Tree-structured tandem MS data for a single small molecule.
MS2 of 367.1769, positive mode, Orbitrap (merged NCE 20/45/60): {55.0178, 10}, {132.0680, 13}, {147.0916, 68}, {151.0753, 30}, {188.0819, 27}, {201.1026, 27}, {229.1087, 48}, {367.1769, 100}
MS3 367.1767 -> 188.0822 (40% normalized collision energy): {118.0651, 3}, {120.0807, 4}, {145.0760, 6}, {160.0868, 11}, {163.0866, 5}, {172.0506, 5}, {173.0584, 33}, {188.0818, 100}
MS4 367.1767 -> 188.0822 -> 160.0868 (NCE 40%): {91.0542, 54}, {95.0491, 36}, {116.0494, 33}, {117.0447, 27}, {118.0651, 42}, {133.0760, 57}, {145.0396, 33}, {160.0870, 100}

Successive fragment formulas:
C20H23N4O3+ -(C10H13NO2)-> C10H10N3O+ -(CO)-> C9H10N3+
Ion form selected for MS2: [M+H]+. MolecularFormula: C20H22N4O3. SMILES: COc1ccc(Cc2n[nH]c(Nc3cc(C)cc(C)c3)nc2=O)cc1OC.
